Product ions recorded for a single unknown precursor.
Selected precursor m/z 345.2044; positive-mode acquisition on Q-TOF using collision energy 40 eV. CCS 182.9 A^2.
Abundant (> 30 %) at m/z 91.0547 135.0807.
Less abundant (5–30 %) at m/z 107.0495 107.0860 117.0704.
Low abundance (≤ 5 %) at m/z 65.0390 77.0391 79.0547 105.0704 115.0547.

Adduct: [M+H]+
Formula: C17H24N6O2
Name: 1-{4-[(2-ethoxyphenyl)methyl]-2-methylpiperazin-1-yl}-2-(1H-1,2,3,4-tetrazol-1-yl)ethan-1-one
Smiles: CCOc1ccccc1CN1CCN(C(=O)Cn2cnnn2)C(C)C1
